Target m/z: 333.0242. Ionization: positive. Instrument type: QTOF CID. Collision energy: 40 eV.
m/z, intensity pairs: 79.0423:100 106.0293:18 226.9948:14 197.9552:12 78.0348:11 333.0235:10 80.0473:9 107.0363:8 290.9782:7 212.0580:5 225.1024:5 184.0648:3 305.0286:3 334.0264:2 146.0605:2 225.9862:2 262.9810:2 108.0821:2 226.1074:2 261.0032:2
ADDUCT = [M+H]+
NEUTRAL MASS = 332.0160
FORMULA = C15H13BrN2O2
RDBE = 10
SMILES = CC1CN(C(=O)c2ccncc2)c2cc(Br)ccc2O1
